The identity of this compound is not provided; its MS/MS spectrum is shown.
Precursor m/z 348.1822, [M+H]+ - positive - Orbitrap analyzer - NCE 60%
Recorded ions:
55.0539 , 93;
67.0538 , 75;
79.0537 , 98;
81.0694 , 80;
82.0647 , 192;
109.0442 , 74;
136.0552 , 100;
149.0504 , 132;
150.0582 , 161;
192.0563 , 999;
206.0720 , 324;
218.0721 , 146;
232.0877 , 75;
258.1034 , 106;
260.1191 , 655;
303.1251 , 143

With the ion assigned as [M+H]+, the free molecule has mass 348.1822 - 1.0073 = 347.1749.
Got 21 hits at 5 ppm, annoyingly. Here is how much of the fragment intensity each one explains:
C20H21N5O +0.9 ppm, 82%
C17H22FN5O2 -2.4 ppm, 100%
C12H25N7O3S +2.8 ppm, 94%
C18H26N3O2P -3.9 ppm, 95%
C19H26ClN3O -4.4 ppm, 86%
Annotation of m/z 109.0442 as C7H6F+ requires C17H22FN5O2; C18H26N3O2P cannot supply it.
Chosen: C17H22FN5O2. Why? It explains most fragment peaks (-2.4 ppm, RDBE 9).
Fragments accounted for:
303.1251 C15H16FN4O2+, loss of dimethylamine or ethylamine (C2H7N)
260.1191 C14H15FN3O+, loss of C3H8N2O
258.1034 C14H13FN3O+, loss of C3H10N2O
218.0721 C11H9FN3O+, loss of C6H14N2O
206.0720 C10H9FN3O+, loss of C7H14N2O
192.0563 C9H7FN3O+, loss of C8H16N2O
82.0647 C5H8N+, loss of C12H15FN4O2
79.0537 C6H7+, loss of C11H16FN5O2
55.0539 C4H7+, loss of C13H16FN5O2
Fragment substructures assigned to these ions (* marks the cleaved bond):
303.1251 *C(=O)N1CCC(Cc2n[nH]c(=O)n2-c2ccccc2F)CC1
260.1191 *CCC(CC*)Cc1n[nH]c(=O)n1-c1ccccc1F
258.1034 *CCC(CC*)Cc1n[nH]c(=O)n1-c1ccccc1F
206.0720 *C(*)Cc1n[nH]c(=O)n1-c1ccccc1F
Verdict: CCNC(=O)N1CCC(Cc2n[nH]c(=O)n2-c2ccccc2F)CC1 (formula C17H22FN5O2).
